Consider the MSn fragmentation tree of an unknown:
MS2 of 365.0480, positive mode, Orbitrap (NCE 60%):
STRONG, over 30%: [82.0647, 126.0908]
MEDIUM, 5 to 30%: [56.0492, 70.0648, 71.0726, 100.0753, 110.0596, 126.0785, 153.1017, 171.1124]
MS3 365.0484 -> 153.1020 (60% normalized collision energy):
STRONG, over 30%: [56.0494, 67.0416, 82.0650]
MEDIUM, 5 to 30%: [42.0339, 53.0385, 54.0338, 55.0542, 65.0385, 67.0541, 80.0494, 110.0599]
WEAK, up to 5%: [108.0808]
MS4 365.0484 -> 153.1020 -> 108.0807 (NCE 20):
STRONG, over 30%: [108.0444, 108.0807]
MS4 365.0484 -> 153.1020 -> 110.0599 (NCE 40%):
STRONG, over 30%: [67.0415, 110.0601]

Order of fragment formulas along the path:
C14H19Cl2N2O3S+ -(C6H6Cl2O2S)-> C8H13N2O+ -(CH3NO)-> C7H10N+
C14H19Cl2N2O3S+ -(C6H6Cl2O2S)-> C8H13N2O+ -(C2H5N)-> C6H8NO+
1. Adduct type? [M+H]+
2. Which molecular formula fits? C14H18Cl2N2O3S
3. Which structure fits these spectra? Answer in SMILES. NC(=O)C1(O)CCCN(CC[S+]([O-])c2cc(Cl)ccc2Cl)C1
